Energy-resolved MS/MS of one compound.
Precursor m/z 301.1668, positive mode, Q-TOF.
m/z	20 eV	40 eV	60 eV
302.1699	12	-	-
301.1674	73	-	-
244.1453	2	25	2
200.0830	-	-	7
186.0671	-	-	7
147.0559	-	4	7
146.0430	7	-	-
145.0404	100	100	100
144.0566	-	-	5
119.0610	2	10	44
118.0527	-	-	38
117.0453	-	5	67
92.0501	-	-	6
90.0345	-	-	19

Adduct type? [M+H]+
Elemental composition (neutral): C16H20N4O2
Annotation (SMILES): CCC1(CC)CNC(=O)C1NC(=O)c1c[nH]c2ncccc12
